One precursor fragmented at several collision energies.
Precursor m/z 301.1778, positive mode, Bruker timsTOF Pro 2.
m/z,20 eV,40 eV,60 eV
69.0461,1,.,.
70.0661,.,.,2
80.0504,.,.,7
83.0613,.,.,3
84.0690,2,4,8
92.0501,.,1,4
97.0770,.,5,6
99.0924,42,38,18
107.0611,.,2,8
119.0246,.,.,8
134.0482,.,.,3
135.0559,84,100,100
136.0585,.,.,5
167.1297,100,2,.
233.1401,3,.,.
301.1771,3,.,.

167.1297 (C8H15N4+) dominates at low energy and 135.0559 (C7H7N2O+) at high energy.
Fragmented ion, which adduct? [M+H]+. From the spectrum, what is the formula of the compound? C15H20N6O. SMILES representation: Cc1cncc(NC(=O)N2CCN(C)C(c3ncc[nH]3)C2)c1.
